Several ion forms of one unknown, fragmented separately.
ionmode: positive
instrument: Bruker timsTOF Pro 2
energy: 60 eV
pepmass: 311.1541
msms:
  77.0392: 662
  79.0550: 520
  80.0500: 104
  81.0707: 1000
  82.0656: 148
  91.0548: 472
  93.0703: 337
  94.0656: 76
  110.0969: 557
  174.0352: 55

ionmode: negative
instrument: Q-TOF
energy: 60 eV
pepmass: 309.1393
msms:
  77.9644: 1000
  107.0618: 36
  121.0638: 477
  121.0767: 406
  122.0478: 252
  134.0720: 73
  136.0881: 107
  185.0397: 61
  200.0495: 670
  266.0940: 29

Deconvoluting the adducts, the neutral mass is 310.1468 from 311.1541 as [M+H]+, 310.1466 from 309.1393 as [M-H]-.
- Deduce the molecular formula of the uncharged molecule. C14H22N4O2S
- Can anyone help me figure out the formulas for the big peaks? from the [M+H]+ precursor, 110.0969 C7H12N+; 91.0548 C7H7+; 81.0707 C6H9+; 79.0550 C6H7+; 77.0392 C6H5+
- Suggested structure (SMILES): n1(C)nc(C2CC2)cc1S(=O)(=O)NC12CCCC1CNC2
